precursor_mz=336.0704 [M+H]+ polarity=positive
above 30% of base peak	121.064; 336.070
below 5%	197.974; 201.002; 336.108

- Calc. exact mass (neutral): 335.0633
- Candidate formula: C15H18BrN3O
- Marker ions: 121.064 = methoxybenzyl
- What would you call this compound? 4-bromo-1-({1-[(4-methoxyphenyl)methyl]azetidin-3-yl}methyl)-1H-pyrazole
- Connectivity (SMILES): COc1ccc(CN2CC(Cn3cc(Br)cn3)C2)cc1
- MS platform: Orbitrap ID-X
- CE: NCE 20%
